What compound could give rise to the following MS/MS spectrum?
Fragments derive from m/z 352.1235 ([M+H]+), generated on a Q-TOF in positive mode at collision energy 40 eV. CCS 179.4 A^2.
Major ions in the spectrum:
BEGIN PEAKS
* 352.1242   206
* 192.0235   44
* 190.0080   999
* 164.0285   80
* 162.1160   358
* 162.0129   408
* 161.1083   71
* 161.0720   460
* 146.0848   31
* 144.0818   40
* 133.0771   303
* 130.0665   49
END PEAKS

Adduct [M+H]+ -> M = 352.1235 - 1.0073 = 351.1162 Da
Mass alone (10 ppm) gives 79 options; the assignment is C18H17N5OS, error +2.4 ppm, RDBE 13.
Reading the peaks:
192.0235 C8H6N3OS+, loss of C10H12N2
190.0080 C8H4N3OS+, loss of C10H14N2
164.0285 C7H6N3S+, loss of C11H12N2O
162.1160 C10H14N2+, loss of C8H4N3OS
162.0129 C7H4N3S+, loss of C11H14N2O
161.1083 C10H13N2+, loss of C8H5N3OS
161.0720 C9H9N2O+, loss of C9H9N3S
133.0771 C8H9N2+, loss of C10H9N3OS
130.0665 C9H8N+, loss of C9H10N4OS
Substructures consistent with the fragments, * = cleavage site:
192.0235 *C(=O)c1cnc(-c2ncccn2)s1
190.0080 *C(=O)c1cnc(-c2ncccn2)s1
164.0285 *c1cnc(-c2ncccn2)s1
162.1160 *N1CCCN(C)c2ccccc21
Verdict: CN1CCCN(C(=O)c2cnc(-c3ncccn3)s2)c2ccccc21 (formula C18H17N5OS).
